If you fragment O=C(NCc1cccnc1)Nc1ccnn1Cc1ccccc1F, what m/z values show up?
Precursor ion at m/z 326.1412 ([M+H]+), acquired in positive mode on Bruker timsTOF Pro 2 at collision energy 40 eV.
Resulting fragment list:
High [> 30 %]: 109.0455 [C7H6F+] 135.0561 [C7H7N2O+] | Mid [5–30 %]: 93.0577 92.0503 | Low [≤ 5 %]: 96.0561 [C4H6N3+] 83.0292 192.0934 [C10H11FN3+]
